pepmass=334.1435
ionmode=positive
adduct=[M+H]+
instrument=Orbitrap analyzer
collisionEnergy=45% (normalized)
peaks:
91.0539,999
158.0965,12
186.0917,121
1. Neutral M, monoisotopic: 333.1365
2. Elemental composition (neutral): C21H19NO3
3. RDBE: 13
4. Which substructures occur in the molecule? ketone; tertiary amine; benzene ring; pyrrolidine
5. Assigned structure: C12CC(c3cccc4c3OCO4)C(C=CC1=O)N2Cc1ccccc1
